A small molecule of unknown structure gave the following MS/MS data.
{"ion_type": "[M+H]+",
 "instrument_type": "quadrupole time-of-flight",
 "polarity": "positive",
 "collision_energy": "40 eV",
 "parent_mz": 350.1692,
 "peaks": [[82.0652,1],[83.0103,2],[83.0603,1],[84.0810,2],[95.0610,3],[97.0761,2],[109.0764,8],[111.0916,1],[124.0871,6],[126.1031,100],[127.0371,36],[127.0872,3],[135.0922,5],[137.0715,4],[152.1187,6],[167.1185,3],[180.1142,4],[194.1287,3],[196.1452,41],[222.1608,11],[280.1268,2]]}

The [M+H]+ assignment implies a neutral mass of 350.1692 - 1.0073 = 349.1619 Da.
50 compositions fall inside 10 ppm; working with C15H22F3N3O3 (+1.7 ppm; RDBE 5).
Formulas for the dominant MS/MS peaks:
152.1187 C8H14N3+, loss of C7H9F3O3
127.0371 C4H6F3O+, loss of C11H17N3O2
126.1031 C6H12N3+, loss of C9H11F3O3
124.0871 C6H10N3+, loss of C9H13F3O3
109.0764 C6H9N2+, loss of C9H14F3NO3
Fragment-to-structure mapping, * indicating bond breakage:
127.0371 *C(C)OCC(F)(F)F
With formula C15H22F3N3O3, the structure that explains the spectrum is C(C)(OCC(F)(F)F)C(=O)N1CCCC(c2noc(C(C)C)n2)C1.
